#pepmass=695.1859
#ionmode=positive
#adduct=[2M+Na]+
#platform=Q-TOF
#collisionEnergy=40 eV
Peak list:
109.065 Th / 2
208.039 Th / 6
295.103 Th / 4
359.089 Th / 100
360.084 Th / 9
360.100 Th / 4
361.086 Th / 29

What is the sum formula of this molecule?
C15H17ClN4O3
Annotated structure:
COCC(=O)N1CCN(c2nc(-c3cccc(Cl)c3)no2)CC1
